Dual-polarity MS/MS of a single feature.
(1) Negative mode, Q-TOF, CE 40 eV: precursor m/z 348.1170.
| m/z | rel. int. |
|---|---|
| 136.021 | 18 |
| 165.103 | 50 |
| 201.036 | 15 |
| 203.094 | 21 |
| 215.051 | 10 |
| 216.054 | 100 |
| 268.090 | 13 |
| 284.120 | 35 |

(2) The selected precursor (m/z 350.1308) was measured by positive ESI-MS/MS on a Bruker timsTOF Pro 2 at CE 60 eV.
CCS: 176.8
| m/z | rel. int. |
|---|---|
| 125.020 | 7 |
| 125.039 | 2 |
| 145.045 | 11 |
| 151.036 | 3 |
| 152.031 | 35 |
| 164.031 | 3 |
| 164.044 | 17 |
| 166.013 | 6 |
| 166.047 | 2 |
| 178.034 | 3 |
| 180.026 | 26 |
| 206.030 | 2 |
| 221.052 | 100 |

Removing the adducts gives 349.1243 from 348.1170 as [M-H]-, 349.1235 from 350.1308 as [M+H]+.
1. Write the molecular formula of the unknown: C17H17F2N3O3
2. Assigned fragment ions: from the [M-H]- precursor, 284.120 C16H15FN3O-
3. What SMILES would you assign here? Cn1cc(C(=O)N2CCC(C(=O)O)CC2)c(-c2ccc(F)cc2F)n1
